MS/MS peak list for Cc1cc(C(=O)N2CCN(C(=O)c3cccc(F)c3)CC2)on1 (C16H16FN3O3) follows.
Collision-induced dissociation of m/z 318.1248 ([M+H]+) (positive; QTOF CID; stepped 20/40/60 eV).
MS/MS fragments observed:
   ProductMz     Relative          Ion
     74.0149            3
     75.0226            7        C6H3+
     95.0293           54       C6H4F+
    123.0244          100      C7H4FO+
    318.1251            9 C16H17FN3O3+
CCS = 177.8
